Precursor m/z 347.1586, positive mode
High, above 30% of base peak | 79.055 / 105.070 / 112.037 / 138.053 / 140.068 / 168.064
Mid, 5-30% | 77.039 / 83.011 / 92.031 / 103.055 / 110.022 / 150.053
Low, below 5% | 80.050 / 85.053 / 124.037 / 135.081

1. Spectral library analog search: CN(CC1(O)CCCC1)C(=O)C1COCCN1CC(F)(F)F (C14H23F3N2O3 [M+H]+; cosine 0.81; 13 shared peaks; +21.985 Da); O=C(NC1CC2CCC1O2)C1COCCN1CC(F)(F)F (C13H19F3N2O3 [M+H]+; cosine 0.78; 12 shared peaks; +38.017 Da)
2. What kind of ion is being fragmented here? [M+H]+
3. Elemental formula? C16H21F3N2O3
4. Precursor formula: C16H22F3N2O3+
5. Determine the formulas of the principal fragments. 168.064 C6H9F3NO+, 150.053 C6H7F3N+, 140.068 C5H9F3N+, 138.053 C5H7F3N+, 112.037 C3H5F3N+, 110.022 C3H3F3N+, 105.070 C8H9+, 92.031 C3H4F2N+
6. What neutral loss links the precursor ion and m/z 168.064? C10H13NO2
7. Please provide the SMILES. COc1c(C)cccc1CNC(=O)C1COCCN1CC(F)(F)F
8. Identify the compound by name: N-[(2-methoxy-3-methylphenyl)methyl]-4-(2,2,2-trifluoroethyl)morpholine-3-carboxamide
9. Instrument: Bruker timsTOF Pro 2
10. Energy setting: 60 eV
11. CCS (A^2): 173.7
